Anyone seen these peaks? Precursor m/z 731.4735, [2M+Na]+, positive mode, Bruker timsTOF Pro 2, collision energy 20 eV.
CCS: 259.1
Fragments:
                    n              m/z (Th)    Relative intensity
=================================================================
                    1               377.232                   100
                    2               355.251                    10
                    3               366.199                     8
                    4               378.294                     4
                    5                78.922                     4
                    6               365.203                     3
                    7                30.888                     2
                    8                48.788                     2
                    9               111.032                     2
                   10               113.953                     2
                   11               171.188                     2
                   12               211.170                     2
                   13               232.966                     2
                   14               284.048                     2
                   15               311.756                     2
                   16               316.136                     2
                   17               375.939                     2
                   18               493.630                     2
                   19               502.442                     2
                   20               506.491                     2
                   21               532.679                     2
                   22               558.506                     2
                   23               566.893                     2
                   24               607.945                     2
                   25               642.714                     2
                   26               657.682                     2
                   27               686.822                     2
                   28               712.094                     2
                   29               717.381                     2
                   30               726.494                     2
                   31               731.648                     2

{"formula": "C21H30N4O", "fragments": "377.232 C21H30N4NaO+", "smiles": "Cc1ccc(N2CCCC(NC(=O)C3C4CC5CC(C4)CC3C5)C2)nn1"}
